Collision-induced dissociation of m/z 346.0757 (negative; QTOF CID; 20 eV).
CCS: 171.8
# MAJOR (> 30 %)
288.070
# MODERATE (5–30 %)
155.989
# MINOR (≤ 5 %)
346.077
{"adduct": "[M-H]-", "candidate_formulas": "C17H17NO5S (+0.7 ppm), C16H15FN3O3P (-1.5 ppm), C12H15ClF5N3O (+1.7 ppm), C12H18ClN5O3S (+3.1 ppm), C18H19ClNO2P (-3.5 ppm); 84 CHNOPSFCl formulas within 10 ppm", "formula": "C17H17NO5S", "smiles": "Cc1cccc2c1CCN2S(=O)(=O)c1ccc(OCC(=O)O)cc1", "name": "2-{4-[(4-methyl-2,3-dihydro-1H-indol-1-yl)sulfonyl]phenoxy}acetic acid"}
